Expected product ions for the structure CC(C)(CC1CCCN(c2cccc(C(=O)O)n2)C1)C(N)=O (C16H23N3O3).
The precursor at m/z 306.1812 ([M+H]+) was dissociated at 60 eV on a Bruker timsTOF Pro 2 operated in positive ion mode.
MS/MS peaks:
m/z | Abund | Annotation
--- | --- | ---
105.0458 | 1.00 | C6H5N2+
171.0925 | 0.82 | C11H11N2+
81.0702 | 0.68 | C6H9+
159.0938 | 0.58 | C10H11N2+
83.0494 | 0.55 | C5H7O+
132.0752 | 0.53 | 
173.1083 | 0.47 | C11H13N2+
